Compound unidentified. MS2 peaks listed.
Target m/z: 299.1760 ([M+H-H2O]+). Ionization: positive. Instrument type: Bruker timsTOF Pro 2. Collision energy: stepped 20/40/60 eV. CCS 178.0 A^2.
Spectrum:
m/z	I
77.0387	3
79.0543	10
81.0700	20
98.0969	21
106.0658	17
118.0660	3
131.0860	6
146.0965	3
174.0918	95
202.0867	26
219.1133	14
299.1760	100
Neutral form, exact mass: 316.1787
What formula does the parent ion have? C18H23N2O2+
Assign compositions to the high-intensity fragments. 202.0867 C12H12NO2+, 174.0918 C11H12NO+, 98.0969 C6H12N+
Propose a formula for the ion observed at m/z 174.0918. C11H12NO+
Assign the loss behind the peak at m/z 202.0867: C6H11N
Which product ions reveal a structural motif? 77.0387 = phenyl
Candidate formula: C18H24N2O3
What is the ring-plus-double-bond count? 8
Anyone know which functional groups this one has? amide; lactam; alcohol; benzene ring
2D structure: O=C(Cc1ccc(N2CCCC2=O)cc1)NC1CCC(O)CC1
So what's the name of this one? N-(4-hydroxycyclohexyl)-2-[4-(2-oxopyrrolidin-1-yl)phenyl]acetamide
